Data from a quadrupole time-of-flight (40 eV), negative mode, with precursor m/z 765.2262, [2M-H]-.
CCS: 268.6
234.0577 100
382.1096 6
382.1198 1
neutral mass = 383.1169
formula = C21H18FNO5
fragments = 382.1096 C21H17FNO5-, 234.0577 C12H9FNO3-
smiles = O=C(NCC(C(=O)O)c1ccccc1)c1ccc(COc2ccc(F)cc2)o1
